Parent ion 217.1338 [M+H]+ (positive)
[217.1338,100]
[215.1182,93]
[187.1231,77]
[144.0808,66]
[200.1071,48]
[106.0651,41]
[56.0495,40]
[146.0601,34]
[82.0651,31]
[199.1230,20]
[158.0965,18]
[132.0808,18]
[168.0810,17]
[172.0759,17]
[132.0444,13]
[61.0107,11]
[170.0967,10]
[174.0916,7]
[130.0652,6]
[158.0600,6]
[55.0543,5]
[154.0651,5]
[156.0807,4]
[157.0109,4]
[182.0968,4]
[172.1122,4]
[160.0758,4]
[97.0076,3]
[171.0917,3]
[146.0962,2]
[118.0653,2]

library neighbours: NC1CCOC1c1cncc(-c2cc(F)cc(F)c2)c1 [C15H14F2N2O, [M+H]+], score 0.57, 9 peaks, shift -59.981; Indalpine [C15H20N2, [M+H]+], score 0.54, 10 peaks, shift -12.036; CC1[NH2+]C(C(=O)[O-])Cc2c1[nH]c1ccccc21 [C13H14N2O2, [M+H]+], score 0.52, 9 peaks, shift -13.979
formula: C13H16N2O
neutral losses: H3N (ammonia) to 200.1071; H2O (water) to 199.1230; CH2O (formaldehyde) to 187.1231
rdbe: 7
name: 1'H-Spiro[piperidine-4,3'-quinolin]-2'(4'H)-one
smiles: O=C1Nc2ccccc2CC12CCNCC2
instrument: Orbitrap ID-X
collision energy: NCE 45%
